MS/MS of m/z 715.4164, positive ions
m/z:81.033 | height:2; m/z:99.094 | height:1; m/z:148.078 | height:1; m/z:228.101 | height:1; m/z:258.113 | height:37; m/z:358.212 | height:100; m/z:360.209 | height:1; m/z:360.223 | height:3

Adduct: [2M+H]+
Formula: C20H27N3O3
Groups: amide; methoxy; tertiary amine; benzene ring; piperazine; furan
Smiles: COCc1ccc(C(=O)NCc2ccc(CN3CCN(C)CC3)cc2)o1
Instrument: Bruker timsTOF Pro 2
Collision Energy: 20/40/60 eV combined
Ccs: 260.9
